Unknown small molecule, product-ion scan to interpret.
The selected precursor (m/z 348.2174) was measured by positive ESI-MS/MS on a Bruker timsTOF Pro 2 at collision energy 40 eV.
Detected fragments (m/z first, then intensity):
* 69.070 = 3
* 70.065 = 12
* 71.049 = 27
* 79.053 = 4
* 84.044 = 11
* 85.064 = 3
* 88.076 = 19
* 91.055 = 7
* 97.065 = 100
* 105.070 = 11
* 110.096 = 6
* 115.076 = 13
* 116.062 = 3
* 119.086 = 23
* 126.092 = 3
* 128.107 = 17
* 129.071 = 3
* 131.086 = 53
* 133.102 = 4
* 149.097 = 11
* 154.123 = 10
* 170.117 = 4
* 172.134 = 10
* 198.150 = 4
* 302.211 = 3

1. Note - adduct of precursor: [M+H]+
2. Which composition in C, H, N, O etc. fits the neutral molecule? C20H29NO4
3. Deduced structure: Cc1ccc(C(C)C(O)C(=O)N2CC(C)OC3(CCOC3C)C2)cc1
